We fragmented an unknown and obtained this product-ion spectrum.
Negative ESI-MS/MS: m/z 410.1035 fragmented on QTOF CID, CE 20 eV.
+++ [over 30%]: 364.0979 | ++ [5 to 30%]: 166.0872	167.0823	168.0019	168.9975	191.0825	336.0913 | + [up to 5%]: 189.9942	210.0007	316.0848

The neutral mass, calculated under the [M+HCOO]- assumption, is 410.1035 - 44.9982 = 365.1053 Da.
Q: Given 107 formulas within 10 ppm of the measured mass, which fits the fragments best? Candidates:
C16H17ClFN5O2 -0.5 ppm, 100%
C14H13F2N7O3 +1.4 ppm, 100%
C17H15N7OS -1.6 ppm, 100%
Equal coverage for C16H17ClFN5O2 and C14H13F2N7O3 in the MS/MS; the formula we report is C16H17ClFN5O2 (-0.5 ppm, RDBE 10).
Annotated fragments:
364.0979 C16H16ClFN5O2-, loss of formic acid from the adduct (CH2O2)
167.0823 C8H11N2O2-, loss of C9H7ClFN3O2
Which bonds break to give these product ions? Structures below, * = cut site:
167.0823 *C(=O)NC1(C(N)=O)CCCCC1
Assigned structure NC(=O)C1(NC(=O)c2cn(-c3cccc(Cl)c3F)nn2)CCCCC1; molecular formula C16H17ClFN5O2.
